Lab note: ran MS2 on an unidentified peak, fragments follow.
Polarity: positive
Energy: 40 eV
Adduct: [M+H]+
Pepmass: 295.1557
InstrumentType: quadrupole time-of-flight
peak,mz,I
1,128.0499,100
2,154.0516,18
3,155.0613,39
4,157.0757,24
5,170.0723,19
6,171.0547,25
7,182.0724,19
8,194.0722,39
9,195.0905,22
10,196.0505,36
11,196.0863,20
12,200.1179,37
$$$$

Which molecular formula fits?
C17H18N4O
Structure, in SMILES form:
CN(C)CC1(c2nc(-c3cccc4ncccc34)no2)CC1
